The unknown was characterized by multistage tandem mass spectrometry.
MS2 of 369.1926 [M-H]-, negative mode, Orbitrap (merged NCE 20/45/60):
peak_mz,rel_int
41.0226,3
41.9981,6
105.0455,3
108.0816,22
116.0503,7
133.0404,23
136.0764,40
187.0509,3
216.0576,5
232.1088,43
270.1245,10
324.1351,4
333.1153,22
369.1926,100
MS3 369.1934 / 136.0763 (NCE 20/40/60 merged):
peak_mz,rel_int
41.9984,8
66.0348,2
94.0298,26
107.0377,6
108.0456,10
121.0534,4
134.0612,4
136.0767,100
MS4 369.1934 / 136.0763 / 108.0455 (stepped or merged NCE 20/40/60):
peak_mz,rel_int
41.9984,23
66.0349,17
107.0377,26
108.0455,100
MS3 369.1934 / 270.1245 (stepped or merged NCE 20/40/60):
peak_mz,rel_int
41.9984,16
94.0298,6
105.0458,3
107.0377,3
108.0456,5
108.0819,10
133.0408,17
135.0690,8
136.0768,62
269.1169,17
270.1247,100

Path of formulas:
C20H25N4O3-, minus C12H15N3O2 gives C8H10NO-, minus C2H4 gives C6H6NO-
C20H25N4O3-, minus C5H9NO gives C15H16N3O2-
1. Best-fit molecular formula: C20H26N4O3
2. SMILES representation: CC(C)c1cc(C(=O)Nc2ccc(NC(=O)CCN(C)C)cc2)cc(=O)[nH]1
